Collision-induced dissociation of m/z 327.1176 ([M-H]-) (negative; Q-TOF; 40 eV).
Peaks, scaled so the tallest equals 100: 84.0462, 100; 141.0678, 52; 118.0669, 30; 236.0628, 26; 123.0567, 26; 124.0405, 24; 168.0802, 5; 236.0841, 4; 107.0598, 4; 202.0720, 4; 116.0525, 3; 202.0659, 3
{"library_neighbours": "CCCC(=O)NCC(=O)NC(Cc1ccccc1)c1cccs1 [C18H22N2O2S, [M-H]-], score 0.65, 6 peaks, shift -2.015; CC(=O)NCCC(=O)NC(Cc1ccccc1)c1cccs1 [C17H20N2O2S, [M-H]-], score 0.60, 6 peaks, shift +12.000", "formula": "C18H20N2O2S", "precursor_ion": "C18H19N2O2S-", "fragments": "124.0405 C6H6NO2-, 123.0567 C6H7N2O-, 118.0669 C8H8N-, 107.0598 C6H7N2-, 84.0462 C4H6NO-", "groups": "amide, benzene ring, thiophene", "smiles": "O=C(CNC(=O)C1CC1)NC(Cc1ccccc1)c1cccs1", "name": "2-(cyclopropylformamido)-N-[2-phenyl-1-(thiophen-2-yl)ethyl]acetamide"}
